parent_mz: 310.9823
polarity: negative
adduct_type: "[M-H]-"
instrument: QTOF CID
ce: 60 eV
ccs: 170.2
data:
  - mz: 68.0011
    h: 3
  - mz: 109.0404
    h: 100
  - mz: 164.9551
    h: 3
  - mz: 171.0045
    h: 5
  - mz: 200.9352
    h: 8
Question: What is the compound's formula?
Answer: C13H10Cl2N2OS
Question: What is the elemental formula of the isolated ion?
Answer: C13H9Cl2N2OS-
Question: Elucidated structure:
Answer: O=C(Nc1nc(-c2cc(Cl)ccc2Cl)cs1)C1CC1
